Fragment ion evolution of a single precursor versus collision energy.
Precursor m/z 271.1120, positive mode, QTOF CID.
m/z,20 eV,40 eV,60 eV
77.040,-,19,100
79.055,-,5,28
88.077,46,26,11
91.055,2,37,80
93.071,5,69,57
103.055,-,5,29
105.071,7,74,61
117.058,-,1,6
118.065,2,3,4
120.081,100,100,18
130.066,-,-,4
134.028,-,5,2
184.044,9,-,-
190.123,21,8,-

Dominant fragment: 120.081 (C8H10N+) at low energy, 77.040 (C6H5+) at high energy.
ADDUCT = [M+H]+
FORMULA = C12H18N2O3S
NAME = 1-{2-[(morpholine-4-sulfonyl)methyl]phenyl}methanamine
SMILES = NCc1ccccc1CS(=O)(=O)N1CCOCC1
